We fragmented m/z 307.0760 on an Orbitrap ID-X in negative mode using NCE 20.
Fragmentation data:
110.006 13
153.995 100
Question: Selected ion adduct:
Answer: [M-H]-
Question: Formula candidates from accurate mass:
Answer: C14H16N2O4S (+0.6 ppm), C10H19ClF2O6 (-1.8 ppm), C6H16Cl2F2N8 (-3.3 ppm), C9H17ClN6O2S (+3.4 ppm), C15H9FN6O (+3.5 ppm); 35 CHNOPSFCl formulas within 5 ppm
Question: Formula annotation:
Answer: C14H16N2O4S
Question: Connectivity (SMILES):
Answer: CCCCN1C(=O)CC(Sc2ncccc2C(=O)O)C1=O
Question: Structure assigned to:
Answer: 2-[(1-butyl-2,5-dioxo-3-pyrrolidinyl)sulfanyl]nicotinic acid
